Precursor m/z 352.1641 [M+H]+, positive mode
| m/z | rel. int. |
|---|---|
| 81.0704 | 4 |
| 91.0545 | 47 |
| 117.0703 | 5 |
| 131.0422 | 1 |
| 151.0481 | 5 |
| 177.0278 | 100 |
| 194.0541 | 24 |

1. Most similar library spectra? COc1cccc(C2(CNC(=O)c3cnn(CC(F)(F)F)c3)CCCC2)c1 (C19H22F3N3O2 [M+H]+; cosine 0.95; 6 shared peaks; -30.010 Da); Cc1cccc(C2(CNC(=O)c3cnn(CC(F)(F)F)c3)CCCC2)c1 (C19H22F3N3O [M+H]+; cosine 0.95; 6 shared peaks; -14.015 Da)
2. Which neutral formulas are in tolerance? C17H25ClF3NO (-2.4 ppm), C18H20F3N3O (+2.8 ppm), C12H22FN5O6 (+4.0 ppm), C17H22FN3O4 (-7.4 ppm); 51 CHNOPSFCl formulas within 10 ppm
3. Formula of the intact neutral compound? C18H20F3N3O
4. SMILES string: O=C(NCC1(c2ccccc2)CCCC1)c1cnn(CC(F)(F)F)c1
5. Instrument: Bruker timsTOF Pro 2
6. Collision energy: 40 eV
7. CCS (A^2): 178.3
